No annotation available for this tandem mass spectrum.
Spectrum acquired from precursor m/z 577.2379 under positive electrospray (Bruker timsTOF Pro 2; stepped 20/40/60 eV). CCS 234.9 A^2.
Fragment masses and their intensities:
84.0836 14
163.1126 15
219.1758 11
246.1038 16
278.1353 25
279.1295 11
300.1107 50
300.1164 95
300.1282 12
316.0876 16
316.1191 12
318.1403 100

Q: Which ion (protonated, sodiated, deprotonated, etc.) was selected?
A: [2M+Na]+
Q: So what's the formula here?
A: C14H19N3OS
Q: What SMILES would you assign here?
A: Cc1ccsc1CNC(=O)Cc1c(C)nn(C)c1C
